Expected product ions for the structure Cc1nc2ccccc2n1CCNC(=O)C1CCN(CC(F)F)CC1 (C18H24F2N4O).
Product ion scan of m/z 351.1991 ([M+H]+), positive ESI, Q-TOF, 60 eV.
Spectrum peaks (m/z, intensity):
158.0787 100 C8H10F2N+
133.0772 61
138.0723 34
123.0924 32
146.0785 32 C7H10F2N+
107.0739 32
174.0974 30 C8H12F2N2+
94.0661 27
93.0579 18
118.0659 17
92.0506 14
106.0660 14
112.0767 13 C6H10NO+
154.1109 11 C8H14N2O+
148.0941 11 C7H12F2N+
92.0317 9 C3H4F2N+
160.0941 8 C8H12F2N+
157.0702 8 C8H9F2N+
91.0552 8
132.0631 7 C6H8F2N+
Ion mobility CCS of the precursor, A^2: 176.4
